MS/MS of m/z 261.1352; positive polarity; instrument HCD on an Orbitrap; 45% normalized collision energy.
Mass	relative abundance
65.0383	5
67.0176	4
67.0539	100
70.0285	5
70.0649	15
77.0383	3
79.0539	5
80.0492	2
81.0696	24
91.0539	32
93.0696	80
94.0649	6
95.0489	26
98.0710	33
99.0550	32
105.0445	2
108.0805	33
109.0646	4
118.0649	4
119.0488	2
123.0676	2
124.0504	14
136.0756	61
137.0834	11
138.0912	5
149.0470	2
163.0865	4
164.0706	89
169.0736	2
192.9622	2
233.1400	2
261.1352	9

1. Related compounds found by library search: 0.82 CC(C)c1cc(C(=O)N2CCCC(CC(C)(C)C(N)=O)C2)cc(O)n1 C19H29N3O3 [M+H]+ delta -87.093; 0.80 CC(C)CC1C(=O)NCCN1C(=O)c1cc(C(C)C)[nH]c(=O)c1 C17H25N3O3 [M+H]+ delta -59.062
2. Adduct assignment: [M+H]+
3. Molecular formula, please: C13H16N4O2
4. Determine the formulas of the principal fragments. 164.0706 C9H10NO2+, 136.0756 C8H10NO+, 108.0805 C7H10N+
5. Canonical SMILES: c1cc(NC(=O)c2cc(C(C)C)[nH]c(=O)c2)n(C)n1
